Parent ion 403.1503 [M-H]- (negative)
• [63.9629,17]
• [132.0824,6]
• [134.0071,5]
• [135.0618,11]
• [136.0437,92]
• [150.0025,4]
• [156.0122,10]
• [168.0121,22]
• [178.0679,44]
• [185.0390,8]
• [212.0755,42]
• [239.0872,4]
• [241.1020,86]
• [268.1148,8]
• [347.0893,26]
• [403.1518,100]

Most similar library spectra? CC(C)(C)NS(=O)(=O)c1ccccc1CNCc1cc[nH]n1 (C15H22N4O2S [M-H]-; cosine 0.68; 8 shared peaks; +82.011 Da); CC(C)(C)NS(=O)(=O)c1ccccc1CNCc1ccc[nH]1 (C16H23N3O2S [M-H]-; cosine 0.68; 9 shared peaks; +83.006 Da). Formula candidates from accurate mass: C21H25FN2O3S (+1.4 ppm), C32H20 (+2.7 ppm), C14H29ClN2O9 (+3.5 ppm); 143 CHNOPSFCl formulas within 10 ppm. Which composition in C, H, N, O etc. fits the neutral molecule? C21H25FN2O3S. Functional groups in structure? amide, sulfonamide, benzene ring, aryl fluoride. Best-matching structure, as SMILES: N(Cc1ccccc1S(=O)(=O)NC(C)(C)C)C(=O)C1CC1c1ccc(F)cc1. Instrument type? Bruker timsTOF Pro 2. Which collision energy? 40 eV. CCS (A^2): 195.0.
